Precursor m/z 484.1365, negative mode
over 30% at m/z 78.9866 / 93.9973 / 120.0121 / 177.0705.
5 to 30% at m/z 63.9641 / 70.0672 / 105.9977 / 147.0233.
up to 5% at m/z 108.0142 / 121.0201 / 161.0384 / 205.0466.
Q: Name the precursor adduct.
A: [M+HCOO]-
Q: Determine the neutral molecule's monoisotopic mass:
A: 439.1377
Q: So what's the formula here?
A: C20H23F2N3O4S
Q: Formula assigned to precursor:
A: C21H24F2N3O6S-
Q: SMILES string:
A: CS(=O)(=O)N1CCCN(C(=O)NCc2ccc(Oc3ccccc3F)c(F)c2)CC1
Q: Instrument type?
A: Bruker timsTOF Pro 2
Q: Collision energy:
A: 60 eV
Q: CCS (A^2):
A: 205.1
